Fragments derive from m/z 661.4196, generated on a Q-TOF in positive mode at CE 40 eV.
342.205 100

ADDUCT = [2M+Na]+
FORMULA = C19H29NO3
PRECURSOR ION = C38H58N2NaO6+
FRAGMENTS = 342.205 C19H29NNaO3+
RDBE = 6
